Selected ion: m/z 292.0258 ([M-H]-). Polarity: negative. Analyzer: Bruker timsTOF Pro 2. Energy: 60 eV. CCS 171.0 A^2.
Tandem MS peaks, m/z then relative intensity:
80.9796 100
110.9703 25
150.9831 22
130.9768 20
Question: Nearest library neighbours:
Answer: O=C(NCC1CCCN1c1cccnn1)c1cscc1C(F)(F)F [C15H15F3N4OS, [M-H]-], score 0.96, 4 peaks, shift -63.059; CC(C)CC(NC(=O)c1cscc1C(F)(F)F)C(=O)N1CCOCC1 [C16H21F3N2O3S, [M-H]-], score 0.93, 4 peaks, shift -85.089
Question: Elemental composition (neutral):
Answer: C11H10F3NO3S
Question: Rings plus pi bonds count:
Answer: 6
Question: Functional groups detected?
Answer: carboxylic acid, amide, thiophene, trifluoromethyl
Question: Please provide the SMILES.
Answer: O=C(NCC1(C(=O)O)CC1)c1cscc1C(F)(F)F
